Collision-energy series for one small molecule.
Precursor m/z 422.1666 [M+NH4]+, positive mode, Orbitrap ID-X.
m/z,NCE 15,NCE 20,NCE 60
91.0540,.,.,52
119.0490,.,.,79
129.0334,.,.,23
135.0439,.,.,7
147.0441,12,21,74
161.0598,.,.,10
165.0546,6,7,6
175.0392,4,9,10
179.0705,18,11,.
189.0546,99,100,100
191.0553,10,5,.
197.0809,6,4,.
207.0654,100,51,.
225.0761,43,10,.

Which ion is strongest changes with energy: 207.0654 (C11H11O4+) at the low end, 189.0546 (C11H9O3+) at the high end.
FRAGMENTS	225.0761 C11H13O5+; 207.0654 C11H11O4+; 191.0553 C7H11O6+; 189.0546 C11H9O3+; 179.0705 C10H11O3+; 161.0598 C10H9O2+; 147.0441 C9H7O2+; 129.0334 C9H5O+
FORMULA	C17H24O11
CLASS	Terpene glycosides
NAME	Theviridoside
SMILES	COC(=O)C1=COC(OC2OC(CO)C(O)C(O)C2O)C2C(CO)=CCC12O
MAIN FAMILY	Apocynaceae
